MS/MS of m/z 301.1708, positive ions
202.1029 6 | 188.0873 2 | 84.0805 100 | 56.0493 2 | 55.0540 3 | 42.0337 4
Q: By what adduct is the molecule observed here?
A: [M+H]+
Q: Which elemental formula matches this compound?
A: C18H21FN2O
Q: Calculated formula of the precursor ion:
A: C18H22FN2O+
Q: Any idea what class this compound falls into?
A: Organoheterocyclic compounds > Pyrroles > Substituted pyrroles
Q: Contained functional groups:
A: ketone; tertiary amine; benzene ring; pyrrolidine; aryl fluoride
Q: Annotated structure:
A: C1CCCN1CC(=O)c1cc(C)n(-c2ccc(F)cc2)c1C
Q: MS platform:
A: Orbitrap ID-X
Q: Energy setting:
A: 60% (normalized)
